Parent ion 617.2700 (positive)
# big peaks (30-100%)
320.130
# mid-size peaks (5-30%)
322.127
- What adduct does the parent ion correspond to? [2M+Na]+
- State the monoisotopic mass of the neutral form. 297.1399
- Formula: C15H23NO3S
- Instrument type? Bruker timsTOF Pro 2
- Energy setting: stepped 20/40/60 eV
- Collision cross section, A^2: 256.6
